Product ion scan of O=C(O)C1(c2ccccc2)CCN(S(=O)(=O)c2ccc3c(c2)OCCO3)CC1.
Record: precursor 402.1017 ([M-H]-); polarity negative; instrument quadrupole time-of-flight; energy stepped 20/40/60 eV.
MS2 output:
> 63.963 ... 4 O2S-
> 64.970 ... 5 HO2S-
> 107.014 ... 3 C6H3O2-
> 122.024 ... 3
> 135.045 ... 30 C8H7O2-
> 199.008 ... 100 C8H7O4S-
> 214.018 ... 12 C8H8NO4S-
> 224.075 ... 4 C11H14NO2S-
> 358.113 ... 78 C19H20NO4S-
